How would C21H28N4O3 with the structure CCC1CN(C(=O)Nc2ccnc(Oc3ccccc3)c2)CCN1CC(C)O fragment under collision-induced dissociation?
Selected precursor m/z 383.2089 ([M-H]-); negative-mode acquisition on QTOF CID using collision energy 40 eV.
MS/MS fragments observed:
**LARGE (30-100%)** 185.0723 211.0513 383.2096
**MEDIUM (5-30%)** 134.0115 135.0204 142.0666 144.0456 168.0457 325.1684 340.2038
**SMALL (0-5%)** 143.0608 167.0607 183.0559
CCS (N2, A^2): 206.5
